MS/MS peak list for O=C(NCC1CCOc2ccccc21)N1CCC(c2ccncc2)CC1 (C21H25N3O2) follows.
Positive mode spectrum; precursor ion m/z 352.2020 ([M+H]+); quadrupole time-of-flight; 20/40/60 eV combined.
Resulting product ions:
30-100% | 163.124 [C10H15N2+]	352.202 [C21H26N3O2+]
5-30% | 80.050 [C5H6N+]	120.082 [C8H10N+]	130.066 [C9H8N+]	131.074 [C9H9N+]	144.082 [C10H10N+]	146.098 [C10H12N+]	189.103 [C11H13N2O+]
0-5% | 82.066 [C5H8N+]	118.066 [C8H8N+]
CCS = 176.2
